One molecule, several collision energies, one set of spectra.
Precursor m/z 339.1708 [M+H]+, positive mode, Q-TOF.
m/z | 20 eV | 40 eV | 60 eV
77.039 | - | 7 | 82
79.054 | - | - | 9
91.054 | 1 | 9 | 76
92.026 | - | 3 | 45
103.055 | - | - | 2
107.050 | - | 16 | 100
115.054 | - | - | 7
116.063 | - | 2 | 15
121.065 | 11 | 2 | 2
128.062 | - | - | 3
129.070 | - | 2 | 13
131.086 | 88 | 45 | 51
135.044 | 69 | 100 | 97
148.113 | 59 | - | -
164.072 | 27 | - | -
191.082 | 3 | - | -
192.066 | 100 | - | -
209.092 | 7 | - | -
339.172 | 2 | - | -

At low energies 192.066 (C10H10NO3+) dominates the spectrum; 107.050 (C7H7O+) does so at high energies.
FRAGMENTS: 192.066 C10H10NO3+; 164.072 C9H10NO2+; 148.113 C10H14N+; 135.044 C8H7O2+; 131.086 C10H11+; 129.070 C10H9+; 116.063 C9H8+; 107.050 C7H7O+
FORMULA: C20H22N2O3
SMILES: COc1cccc(C(=O)NCC(=O)NC2(C)Cc3ccccc3C2)c1
